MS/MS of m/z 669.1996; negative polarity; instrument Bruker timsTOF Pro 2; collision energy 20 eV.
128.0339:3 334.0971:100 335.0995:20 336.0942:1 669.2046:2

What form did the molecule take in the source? [2M-H]-. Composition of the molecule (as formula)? C16H18ClN3O3. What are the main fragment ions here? 334.0971 C16H17ClN3O3-.
